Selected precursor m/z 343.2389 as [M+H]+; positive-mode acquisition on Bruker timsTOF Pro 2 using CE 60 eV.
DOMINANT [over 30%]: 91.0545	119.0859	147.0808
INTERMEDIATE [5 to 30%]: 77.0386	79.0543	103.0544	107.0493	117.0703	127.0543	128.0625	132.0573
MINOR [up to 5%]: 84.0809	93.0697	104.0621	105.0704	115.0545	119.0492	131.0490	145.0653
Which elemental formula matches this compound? C21H30N2O2. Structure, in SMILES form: O=C1CCCCN1CC1CCN(CCc2ccc3c(c2)CCO3)CC1. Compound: 1-({1-[2-(2,3-dihydro-1-benzofuran-5-yl)ethyl]piperidin-4-yl}methyl)piperidin-2-one.
